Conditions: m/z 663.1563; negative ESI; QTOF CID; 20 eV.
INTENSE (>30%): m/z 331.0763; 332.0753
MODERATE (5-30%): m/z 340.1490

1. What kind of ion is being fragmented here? [2M-H]-
2. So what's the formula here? C16H16N2O4S
